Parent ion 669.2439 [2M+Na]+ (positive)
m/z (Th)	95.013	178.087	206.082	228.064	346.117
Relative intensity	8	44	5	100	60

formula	C18H17N3O3
precursor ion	C36H34N6NaO6+
fragments	346.117 C18H17N3NaO3+, 178.087 C10H12NO2+, 95.013 C5H3O2+
groups	amide, benzene ring, piperidine, furan
smiles	C1CCCC(c2nc(-c3ccccc3)no2)N1C(=O)c1ccoc1
instrument	Bruker timsTOF Pro 2
collision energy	60 eV
ccs	245.2
